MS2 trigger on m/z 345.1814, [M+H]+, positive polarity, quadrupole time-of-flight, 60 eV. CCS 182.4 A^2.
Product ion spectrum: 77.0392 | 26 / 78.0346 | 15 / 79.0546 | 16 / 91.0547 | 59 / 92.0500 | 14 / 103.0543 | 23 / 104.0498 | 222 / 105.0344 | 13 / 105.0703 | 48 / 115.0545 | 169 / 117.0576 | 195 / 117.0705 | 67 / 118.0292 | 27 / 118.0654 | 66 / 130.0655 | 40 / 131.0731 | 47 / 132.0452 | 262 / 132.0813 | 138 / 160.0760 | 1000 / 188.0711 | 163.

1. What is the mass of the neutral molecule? 344.1736
2. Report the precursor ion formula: C19H25N2O4+
3. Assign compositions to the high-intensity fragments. 188.0711 C11H10NO2+; 160.0760 C10H10NO+; 132.0813 C9H10N+; 132.0452 C8H6NO+; 117.0705 C9H9+; 117.0576 C8H7N+; 115.0545 C9H7+; 104.0498 C7H6N+
4. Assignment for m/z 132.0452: C8H6NO+
5. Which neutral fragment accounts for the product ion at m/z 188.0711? C8H15NO2
6. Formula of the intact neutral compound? C19H24N2O4
7. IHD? 9
8. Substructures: ester, amide, lactam, benzene ring, piperidine
9. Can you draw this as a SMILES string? CCOC(=O)C1CCCN(C(=O)c2cccc(N3CCCC3=O)c2)C1
